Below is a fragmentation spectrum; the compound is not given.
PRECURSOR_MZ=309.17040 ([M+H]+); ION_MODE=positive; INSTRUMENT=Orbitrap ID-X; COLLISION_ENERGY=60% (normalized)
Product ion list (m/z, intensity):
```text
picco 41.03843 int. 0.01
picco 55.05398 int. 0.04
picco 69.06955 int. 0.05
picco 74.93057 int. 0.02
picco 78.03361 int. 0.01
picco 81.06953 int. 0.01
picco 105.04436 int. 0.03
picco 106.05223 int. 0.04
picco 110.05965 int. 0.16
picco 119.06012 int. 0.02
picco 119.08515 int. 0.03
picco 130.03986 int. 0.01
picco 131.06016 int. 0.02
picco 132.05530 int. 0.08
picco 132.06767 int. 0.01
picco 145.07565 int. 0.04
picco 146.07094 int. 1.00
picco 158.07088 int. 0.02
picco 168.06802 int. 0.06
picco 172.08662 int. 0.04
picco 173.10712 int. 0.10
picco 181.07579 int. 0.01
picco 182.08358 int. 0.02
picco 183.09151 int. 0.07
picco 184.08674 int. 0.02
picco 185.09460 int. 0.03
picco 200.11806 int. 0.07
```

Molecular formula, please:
C18H20N4O
Q: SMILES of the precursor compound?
Cc1cc(OCC2CCCN(c3cccnc3C#N)C2)ccn1
